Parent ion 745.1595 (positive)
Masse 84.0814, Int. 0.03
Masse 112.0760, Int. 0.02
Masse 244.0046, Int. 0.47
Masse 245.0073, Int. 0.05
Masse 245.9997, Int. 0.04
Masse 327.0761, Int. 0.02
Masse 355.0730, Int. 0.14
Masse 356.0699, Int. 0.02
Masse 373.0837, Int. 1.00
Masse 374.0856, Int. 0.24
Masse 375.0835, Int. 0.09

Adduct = [2M+H]+
Neutral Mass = 372.0755
Formula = C16H15F3N2O3S
Groups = carboxylic acid; amide; pyridine; piperidine; thiophene; trifluoromethyl
Smiles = Cc1c(C(=O)N2CCCC(C(=O)O)C2)sc2nc(C(F)(F)F)ccc12
Name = 1-[3-methyl-6-(trifluoromethyl)thieno[2,3-b]pyridine-2-carbonyl]piperidine-3-carboxylic acid
Instrument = Bruker timsTOF Pro 2
Collision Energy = 20/40/60 eV combined
Ccs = 249.5
